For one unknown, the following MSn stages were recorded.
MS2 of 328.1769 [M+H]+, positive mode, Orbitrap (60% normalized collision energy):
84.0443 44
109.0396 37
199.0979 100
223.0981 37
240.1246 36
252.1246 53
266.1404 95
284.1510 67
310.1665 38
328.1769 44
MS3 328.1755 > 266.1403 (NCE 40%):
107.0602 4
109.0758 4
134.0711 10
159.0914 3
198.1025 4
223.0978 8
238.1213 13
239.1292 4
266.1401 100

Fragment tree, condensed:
C17H22N5O2+ -(C2H6O2)-> C15H16N5+
Formula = C17H21N5O2
Smiles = Cc1cccc(-c2nc3nc(C)cc(N(CCO)CCO)n3n2)c1
Name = 2-[(2-HYDROXYETHYL)[5-METHYL-2-(3-METHYLPHENYL)-[1,2,4]TRIAZOLO[1,5-A]PYRIMIDIN-7-YL]AMINO]ETHAN-1-OL
